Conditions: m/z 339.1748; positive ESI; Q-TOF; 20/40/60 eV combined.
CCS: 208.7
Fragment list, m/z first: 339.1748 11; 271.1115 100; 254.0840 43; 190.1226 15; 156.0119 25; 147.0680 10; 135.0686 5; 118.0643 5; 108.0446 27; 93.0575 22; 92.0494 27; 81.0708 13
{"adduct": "[M+H]+", "formula": "C17H26N2O3S", "smiles": "O=C(CCC(C)C)Nc1ccc(S(=O)(=O)NC2CCCC2)cc1"}
